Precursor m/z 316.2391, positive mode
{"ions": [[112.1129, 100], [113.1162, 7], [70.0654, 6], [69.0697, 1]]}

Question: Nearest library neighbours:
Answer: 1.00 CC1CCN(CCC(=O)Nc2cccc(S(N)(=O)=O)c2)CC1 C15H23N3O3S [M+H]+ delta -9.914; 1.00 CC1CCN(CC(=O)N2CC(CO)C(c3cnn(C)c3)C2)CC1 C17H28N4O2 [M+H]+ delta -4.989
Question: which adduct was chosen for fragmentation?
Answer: [M+H]+
Question: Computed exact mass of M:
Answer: 315.2311
Question: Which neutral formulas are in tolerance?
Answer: C16H30FN3O2 (-1.2 ppm), C19H29N3O (+2.4 ppm), C14H29F4N3 (+6.5 ppm); 8 CHNOPSFCl formulas within 10 ppm
Question: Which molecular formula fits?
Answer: C19H29N3O
Question: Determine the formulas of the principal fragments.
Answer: 112.1129 C7H14N+; 70.0654 C4H8N+
Question: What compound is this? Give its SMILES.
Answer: CC1CCN(CC(=O)N2CCC(Cc3cccnc3)CC2)CC1
Question: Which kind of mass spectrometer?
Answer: Bruker timsTOF Pro 2
Question: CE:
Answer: 40 eV
Question: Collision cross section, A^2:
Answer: 185.8
